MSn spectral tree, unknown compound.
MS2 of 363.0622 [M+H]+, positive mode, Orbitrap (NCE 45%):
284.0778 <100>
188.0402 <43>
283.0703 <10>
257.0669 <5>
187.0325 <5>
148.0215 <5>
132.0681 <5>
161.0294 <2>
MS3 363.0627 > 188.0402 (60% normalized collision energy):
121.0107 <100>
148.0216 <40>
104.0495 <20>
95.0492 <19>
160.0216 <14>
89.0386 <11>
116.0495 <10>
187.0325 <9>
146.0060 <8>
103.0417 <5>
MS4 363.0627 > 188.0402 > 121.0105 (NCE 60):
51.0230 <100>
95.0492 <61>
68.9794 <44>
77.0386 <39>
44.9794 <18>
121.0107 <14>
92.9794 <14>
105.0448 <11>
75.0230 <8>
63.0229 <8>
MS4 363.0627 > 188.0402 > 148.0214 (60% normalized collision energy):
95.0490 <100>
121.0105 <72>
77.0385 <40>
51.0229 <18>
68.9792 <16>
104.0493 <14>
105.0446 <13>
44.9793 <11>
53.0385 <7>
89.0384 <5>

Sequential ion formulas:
C17H16FN2O2S2+ -(C7H8FO2S)-> C10H8N2S+ -(C2H2N)-> C8H6NS+
1. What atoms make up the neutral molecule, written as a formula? C17H15FN2O2S2
2. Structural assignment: c1cc(NS(C)(=O)=O)ccc1-c1csc(Cc2ccc(F)cc2)n1
